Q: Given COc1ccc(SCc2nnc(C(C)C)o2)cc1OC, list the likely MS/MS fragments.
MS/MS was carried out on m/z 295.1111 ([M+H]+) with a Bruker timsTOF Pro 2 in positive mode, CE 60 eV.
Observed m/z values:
m/z 84.0688:347 [C4H8N2+] 93.0341:313 [C6H5O+] 94.0418:999 [C6H6O+] 97.0110:637 109.0113:627 [C6H5S+] 124.0525:281 [C7H8O2+] 127.0218:537 [C6H7OS+] 155.0166:378 [C7H7O2S+]
